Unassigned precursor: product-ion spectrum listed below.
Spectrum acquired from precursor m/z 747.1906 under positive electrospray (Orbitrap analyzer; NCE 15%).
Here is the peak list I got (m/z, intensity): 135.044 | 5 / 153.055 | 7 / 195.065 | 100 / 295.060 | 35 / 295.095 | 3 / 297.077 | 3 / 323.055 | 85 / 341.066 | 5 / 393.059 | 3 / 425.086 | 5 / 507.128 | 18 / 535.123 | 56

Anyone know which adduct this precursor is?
[M+H]+
What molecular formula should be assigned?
C38H34O16
Structure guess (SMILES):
COC(=O)C(Cc1ccc(O)c(O)c1)OC(=O)C=Cc1ccc(O)c2c1C(C(=O)OC(Cc1ccc(O)c(O)c1)C(=O)OC)C(c1ccc(O)c(O)c1)O2
Identified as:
Dimethyl lithospermate B
Known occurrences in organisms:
Salvia przewalskii, Cynoglossum stylosum
